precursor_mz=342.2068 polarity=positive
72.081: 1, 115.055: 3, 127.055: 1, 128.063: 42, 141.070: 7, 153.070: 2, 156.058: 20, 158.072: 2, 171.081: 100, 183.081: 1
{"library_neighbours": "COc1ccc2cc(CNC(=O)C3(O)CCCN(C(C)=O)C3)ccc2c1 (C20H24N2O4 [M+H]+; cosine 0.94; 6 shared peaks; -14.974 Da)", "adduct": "[M+H]+", "formula": "C21H27NO3", "fragments": "171.081 C12H11O+, 156.058 C11H8O+, 128.063 C10H8+", "name": "2-(7-methoxynaphthalen-1-yl)-N-(oxan-4-yl)-N-(propan-2-yl)acetamide", "smiles": "COc1ccc2cccc(CC(=O)N(C(C)C)C3CCOCC3)c2c1", "instrument": "Bruker timsTOF Pro 2", "collision_energy": "60 eV", "ccs": "183.2"}
